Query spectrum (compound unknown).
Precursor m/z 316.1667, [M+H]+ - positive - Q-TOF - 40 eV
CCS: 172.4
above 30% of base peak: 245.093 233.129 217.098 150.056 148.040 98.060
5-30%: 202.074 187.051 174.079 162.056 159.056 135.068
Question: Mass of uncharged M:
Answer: 315.1583
Question: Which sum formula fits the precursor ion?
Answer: C17H22N3O3+
Question: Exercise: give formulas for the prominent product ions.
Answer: 245.093 C13H13N2O3+; 233.129 C13H17N2O2+; 217.098 C12H13N2O2+; 202.074 C11H10N2O2+; 159.056 C9H7N2O+; 150.056 C8H8NO2+; 148.040 C8H6NO2+; 98.060 C5H8NO+
Question: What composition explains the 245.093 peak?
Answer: C13H13N2O3+
Question: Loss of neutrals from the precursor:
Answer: C4H9N (pyrrolidine) to 245.093
Question: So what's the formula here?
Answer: C17H21N3O3
Question: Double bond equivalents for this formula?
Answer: 9
Question: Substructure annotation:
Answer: amide; methoxy; aniline nitrogen; benzene ring; pyrrolidine
Question: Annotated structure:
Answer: COc1ccc(C(=O)N2CCCC2)cc1NCc1cc(C)on1
